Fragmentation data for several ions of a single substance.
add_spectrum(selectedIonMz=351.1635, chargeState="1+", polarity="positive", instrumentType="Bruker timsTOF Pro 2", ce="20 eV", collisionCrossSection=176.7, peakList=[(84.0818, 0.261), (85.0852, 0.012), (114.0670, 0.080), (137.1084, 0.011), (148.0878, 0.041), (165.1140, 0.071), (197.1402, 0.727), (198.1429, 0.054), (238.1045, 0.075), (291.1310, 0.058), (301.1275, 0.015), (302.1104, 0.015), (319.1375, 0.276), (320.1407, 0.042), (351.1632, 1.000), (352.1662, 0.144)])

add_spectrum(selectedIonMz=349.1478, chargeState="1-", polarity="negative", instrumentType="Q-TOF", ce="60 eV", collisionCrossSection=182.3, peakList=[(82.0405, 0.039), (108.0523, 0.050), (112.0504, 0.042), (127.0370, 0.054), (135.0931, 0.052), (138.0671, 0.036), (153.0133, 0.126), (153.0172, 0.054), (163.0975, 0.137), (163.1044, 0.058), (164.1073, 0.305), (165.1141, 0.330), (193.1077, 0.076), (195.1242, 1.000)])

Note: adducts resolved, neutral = 350.1562 from 351.1635 as [M+H]+; 350.1551 from 349.1478 as [M-H]-.
Give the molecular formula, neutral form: C17H20F2N4O2. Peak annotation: from the [M-H]- precursor, 195.1242 C9H15N4O-, 193.1077 C9H13N4O-, 165.1141 C8H13N4-, 163.0975 C8H11N4-, 127.0370 C7H5F2-. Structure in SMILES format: COCc1n[nH]c(C2CCCCN2C(=O)Cc2cccc(F)c2F)n1.
